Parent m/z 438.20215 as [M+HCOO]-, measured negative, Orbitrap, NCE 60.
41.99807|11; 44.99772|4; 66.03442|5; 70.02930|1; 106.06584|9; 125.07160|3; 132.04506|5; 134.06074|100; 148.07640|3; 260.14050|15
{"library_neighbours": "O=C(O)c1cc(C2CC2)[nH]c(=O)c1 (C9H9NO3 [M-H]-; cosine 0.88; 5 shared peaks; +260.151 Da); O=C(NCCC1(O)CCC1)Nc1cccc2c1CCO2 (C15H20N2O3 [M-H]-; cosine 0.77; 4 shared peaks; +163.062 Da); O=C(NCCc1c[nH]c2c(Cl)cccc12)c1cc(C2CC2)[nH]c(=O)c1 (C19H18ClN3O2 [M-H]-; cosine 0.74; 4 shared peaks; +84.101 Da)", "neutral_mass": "393.2052", "formula": "C23H27N3O3", "fragments": "260.14050 C14H18N3O2-; 134.06074 C8H8NO-; 132.04506 C8H6NO-; 106.06584 C7H8N-; 41.99807 CNO-", "diagnostic_ions": "41.99807 = cyanate", "smiles": "O=C(NC1CCN(C(=O)CCc2ccccc2)CC1)c1cc(C2CC2)[nH]c(=O)c1"}
